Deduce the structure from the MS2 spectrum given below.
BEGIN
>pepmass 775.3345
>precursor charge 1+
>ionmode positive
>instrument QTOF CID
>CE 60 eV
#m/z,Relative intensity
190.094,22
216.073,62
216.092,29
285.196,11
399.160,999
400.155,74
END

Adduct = [2M+Na]+
Precursor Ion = C32H46F6N8NaO6+
Formula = C16H23F3N4O3
Groups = urea, pyrazole, trifluoromethyl
Smiles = Cn1nc(C2CCCO2)cc1NC(=O)NC(CC1CCCO1)C(F)(F)F
